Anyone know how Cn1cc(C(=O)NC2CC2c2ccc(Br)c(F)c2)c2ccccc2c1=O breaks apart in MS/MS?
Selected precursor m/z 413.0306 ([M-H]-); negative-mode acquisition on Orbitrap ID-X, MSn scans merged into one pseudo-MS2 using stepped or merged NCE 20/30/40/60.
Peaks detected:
s [over 30%]: 413.0310; 225.0668; 213.0668; 78.9185
m [5 to 30%]: 253.9622; 210.9559; 210.0435; 198.0433; 186.0559; 182.0485; 158.0609; 130.0657; 116.0376; 41.9982
